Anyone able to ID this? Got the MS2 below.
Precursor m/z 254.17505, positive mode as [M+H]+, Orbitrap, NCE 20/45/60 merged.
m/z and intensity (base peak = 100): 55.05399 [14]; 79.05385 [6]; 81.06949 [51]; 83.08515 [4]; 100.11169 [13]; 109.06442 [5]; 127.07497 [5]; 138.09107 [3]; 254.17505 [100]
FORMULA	C14H23NO3
SMILES	CC1CC(C)N(C(=O)C2CCC(C(=O)O)CC2)C1
